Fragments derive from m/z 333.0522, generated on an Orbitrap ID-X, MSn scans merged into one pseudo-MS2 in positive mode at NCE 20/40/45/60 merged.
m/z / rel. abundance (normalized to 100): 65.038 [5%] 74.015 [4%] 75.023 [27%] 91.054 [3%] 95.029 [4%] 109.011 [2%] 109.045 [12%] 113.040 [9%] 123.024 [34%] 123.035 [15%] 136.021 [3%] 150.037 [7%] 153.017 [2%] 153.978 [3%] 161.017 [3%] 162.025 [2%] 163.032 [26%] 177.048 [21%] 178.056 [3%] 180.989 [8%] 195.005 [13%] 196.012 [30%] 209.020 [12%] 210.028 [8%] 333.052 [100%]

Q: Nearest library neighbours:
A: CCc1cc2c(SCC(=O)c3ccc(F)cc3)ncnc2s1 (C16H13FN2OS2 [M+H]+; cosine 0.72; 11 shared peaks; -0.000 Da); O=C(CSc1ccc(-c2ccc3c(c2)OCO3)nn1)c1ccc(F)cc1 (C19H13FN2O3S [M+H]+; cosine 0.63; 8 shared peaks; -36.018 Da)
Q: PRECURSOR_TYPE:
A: [M+H]+
Q: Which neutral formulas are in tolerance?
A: C16H13FN2OS2 (-1.2 ppm), C8H15ClF2N6S2 (-2.1 ppm), C8H7ClF2N10O (-3.5 ppm), C17H9N4O2P (-4.2 ppm), C9H15F6O2PS (+4.4 ppm); 57 CHNOPSFCl formulas within 5 ppm
Q: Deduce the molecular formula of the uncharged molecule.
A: C16H13FN2OS2
Q: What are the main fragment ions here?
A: 209.020 C9H9N2S2+, 196.012 C8H8N2S2+, 195.005 C8H7N2S2+, 180.989 C7H5N2S2+, 163.032 C8H7N2S+, 123.024 C7H4FO+, 109.045 C7H6F+, 75.023 C6H3+
Q: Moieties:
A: ketone; thioether; benzene ring; thiophene; pyrimidine; aryl fluoride
Q: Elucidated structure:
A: Cc1sc2ncnc(SCC(=O)c3ccccc3F)c2c1C
Q: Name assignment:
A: 2-[(5,6-dimethylthieno[2,3-d]pyrimidin-4-yl)sulfanyl]-1-(2-fluorophenyl)ethanone
